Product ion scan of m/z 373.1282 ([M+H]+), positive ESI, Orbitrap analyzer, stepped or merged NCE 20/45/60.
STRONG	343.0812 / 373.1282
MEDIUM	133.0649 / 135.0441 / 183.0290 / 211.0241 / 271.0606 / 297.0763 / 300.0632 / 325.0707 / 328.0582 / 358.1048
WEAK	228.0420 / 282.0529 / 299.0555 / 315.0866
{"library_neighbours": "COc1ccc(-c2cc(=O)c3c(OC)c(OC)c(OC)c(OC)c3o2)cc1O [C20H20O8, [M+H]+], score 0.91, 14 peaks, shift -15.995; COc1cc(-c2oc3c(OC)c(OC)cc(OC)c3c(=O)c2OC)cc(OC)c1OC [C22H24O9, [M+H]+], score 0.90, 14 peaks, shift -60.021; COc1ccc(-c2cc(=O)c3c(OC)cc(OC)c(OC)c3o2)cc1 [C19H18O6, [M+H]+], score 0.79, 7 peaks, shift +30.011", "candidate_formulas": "C20H20O7 (+0.1 ppm), C11H17ClF4N8 (+2.3 ppm), C12H26FN4O2PS2 (-2.6 ppm), C15H30Cl2N2S2 (-4.9 ppm); 61 CHNOPSFCl formulas within 5 ppm", "formula": "C20H20O7", "precursor_ion": "C20H21O7+", "class": "Flavonoids / O-methylated flavonoids", "np_class": "Shikimates and Phenylpropanoids; Flavonoids", "smiles": "COc1ccc(-c2cc(=O)c3c(OC)c(OC)c(OC)c(OC)c3o2)cc1", "name": "Tangeretin", "reported_from": "Citrus reticulata, Citrus deliciosa, Citrus unshiu, among others"}
